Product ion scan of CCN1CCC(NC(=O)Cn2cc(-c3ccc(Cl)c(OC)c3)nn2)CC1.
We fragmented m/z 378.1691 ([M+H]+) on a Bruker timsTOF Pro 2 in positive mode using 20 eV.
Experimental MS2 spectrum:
Large [>30%] | 170.142,378.169 [C18H25ClN5O2+]
Medium [5-30%] | 110.096 [C7H12N+],111.104 [C7H13N+],112.112 [C7H14N+],141.103 [C7H13N2O+],155.119 [C8H15N2O+],350.163
Small [<5%] | 70.065 [C4H8N+],72.081 [C4H10N+],82.065 [C5H8N+],83.073 [C5H9N+],127.100,139.123 [C8H15N2+],212.047
